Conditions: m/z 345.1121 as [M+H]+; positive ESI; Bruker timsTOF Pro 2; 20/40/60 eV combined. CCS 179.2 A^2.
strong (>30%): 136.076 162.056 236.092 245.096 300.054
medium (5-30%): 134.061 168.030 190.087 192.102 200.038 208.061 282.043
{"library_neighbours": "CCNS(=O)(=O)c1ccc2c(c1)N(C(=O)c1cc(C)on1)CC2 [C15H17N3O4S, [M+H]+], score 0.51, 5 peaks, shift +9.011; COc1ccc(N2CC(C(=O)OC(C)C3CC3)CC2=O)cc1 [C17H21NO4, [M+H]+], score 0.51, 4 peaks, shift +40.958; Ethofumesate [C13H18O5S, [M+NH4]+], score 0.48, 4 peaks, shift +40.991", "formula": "C14H20N2O6S", "fragments": "300.054 C12H14NO6S+; 236.092 C12H14NO4+; 162.056 C9H8NO2+", "smiles": "CCOc1ccc(S(=O)(=O)N(C)C)cc1NC(=O)C(C)C(=O)O", "name": "2-{[5-(dimethylsulfamoyl)-2-ethoxyphenyl]carbamoyl}-2-methylacetic acid"}
